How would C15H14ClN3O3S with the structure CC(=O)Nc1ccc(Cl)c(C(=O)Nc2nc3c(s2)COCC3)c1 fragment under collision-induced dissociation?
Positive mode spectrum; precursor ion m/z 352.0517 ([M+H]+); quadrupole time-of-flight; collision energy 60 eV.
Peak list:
126.0114 100
99.0005 67 C3H3N2S+
168.0221 56
196.0170 31
90.0348 25 C6H4N+
126.9955 20 C4H3N2OS+
154.0063 20
140.0271 14
